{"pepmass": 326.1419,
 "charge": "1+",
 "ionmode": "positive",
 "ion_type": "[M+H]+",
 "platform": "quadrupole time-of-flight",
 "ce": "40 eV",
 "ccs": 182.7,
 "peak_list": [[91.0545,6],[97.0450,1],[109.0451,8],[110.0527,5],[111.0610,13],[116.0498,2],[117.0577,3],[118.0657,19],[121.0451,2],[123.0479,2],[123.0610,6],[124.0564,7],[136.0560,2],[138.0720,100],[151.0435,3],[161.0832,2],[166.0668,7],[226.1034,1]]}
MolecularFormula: C17H16FN5O
Which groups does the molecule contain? amide, benzene ring, aryl fluoride
Enter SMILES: Cc1ccc(NC(=O)Cn2nnc(-c3ccccc3C)n2)cc1F
